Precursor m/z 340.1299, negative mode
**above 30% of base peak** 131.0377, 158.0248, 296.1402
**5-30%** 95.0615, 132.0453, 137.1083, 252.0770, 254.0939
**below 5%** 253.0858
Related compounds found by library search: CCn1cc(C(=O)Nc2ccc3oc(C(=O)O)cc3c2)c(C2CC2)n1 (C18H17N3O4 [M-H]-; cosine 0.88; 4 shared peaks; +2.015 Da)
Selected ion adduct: [M-H]-
Monoisotopic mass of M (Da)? 341.1376
Possible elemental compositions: C16H21F2N3OS (-0.5 ppm), C18H19N3O4 (-1.1 ppm), C7H20F4N7O2P (+5.7 ppm), C10H24ClN7O2S (-8.5 ppm); 58 CHNOPSFCl formulas within 10 ppm
Formula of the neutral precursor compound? C18H19N3O4
What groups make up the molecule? carboxylic acid, amide, benzene ring, furan, pyrazole
Predicted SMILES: CCCn1nc(C)c(C(=O)Nc2ccc3oc(C(=O)O)cc3c2)c1C
Which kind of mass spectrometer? Bruker timsTOF Pro 2
Collision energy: 40 eV
Collision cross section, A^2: 203.2
